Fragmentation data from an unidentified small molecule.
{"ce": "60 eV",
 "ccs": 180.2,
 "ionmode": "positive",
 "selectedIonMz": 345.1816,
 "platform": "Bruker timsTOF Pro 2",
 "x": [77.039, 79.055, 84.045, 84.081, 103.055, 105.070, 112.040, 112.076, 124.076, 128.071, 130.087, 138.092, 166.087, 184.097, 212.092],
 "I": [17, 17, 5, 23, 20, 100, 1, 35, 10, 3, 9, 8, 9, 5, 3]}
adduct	[M+H]+
formula	C19H24N2O4
smiles	CC(c1ccccc1)N1CC(C(=O)N2CCCC(C(=O)O)C2)CC1=O
